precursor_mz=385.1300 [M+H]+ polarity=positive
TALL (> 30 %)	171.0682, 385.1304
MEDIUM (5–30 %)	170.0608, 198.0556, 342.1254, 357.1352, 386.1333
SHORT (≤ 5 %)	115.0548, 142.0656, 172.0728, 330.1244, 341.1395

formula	C22H16N4O3
fragments	357.1352 C21H17N4O2+; 198.0556 C12H8NO2+; 170.0608 C11H8NO+
smiles	O=C(Nc1ccc(Oc2ncccn2)cc1)c1cccc(Oc2ccncc2)c1
instrument	Bruker timsTOF Pro 2
collision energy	stepped 20/40/60 eV
ccs	195.0
